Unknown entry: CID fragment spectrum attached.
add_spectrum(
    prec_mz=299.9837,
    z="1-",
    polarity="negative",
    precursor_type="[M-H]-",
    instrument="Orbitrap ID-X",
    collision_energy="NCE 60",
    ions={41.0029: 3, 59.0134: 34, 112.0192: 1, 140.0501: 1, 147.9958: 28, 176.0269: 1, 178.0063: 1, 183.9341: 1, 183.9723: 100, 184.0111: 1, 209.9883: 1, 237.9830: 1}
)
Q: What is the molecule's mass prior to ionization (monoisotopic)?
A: 300.9909
Q: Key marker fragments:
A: 59.0134 = acetate or sugar cross-ring ion
Q: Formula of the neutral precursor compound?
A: C12H9Cl2NO4
Q: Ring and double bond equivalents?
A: 8
Q: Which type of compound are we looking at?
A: Indoles and derivatives / Indolecarboxylic acids and derivatives
Q: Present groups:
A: carboxylic acid; benzene ring; indole; aryl chloride
Q: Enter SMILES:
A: O=C(O)CCc1c(C(=O)O)[nH]c2cc(Cl)cc(Cl)c12
